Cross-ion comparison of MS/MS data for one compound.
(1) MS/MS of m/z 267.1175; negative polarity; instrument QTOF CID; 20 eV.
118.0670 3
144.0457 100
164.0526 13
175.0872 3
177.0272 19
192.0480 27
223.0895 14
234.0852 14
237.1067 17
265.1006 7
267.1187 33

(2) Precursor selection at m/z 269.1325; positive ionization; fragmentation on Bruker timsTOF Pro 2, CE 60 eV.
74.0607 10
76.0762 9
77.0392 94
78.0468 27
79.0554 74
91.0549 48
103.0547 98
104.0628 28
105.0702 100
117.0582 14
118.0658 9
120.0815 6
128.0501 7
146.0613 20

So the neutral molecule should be 268.1248 from 267.1175 as [M-H]-; 268.1252 from 269.1325 as [M+H]+.
{"formula": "C13H20N2O2S", "fragments": "from the [M-H]- precursor, 237.1067 C12H17N2OS-, 234.0852 C12H14N2OS-, 192.0480 C10H10NOS-, 177.0272 C9H7NOS-, 144.0457 C9H6NO-", "smiles": "CSCc1cccc(CNC(=O)N(C)CCO)c1"}
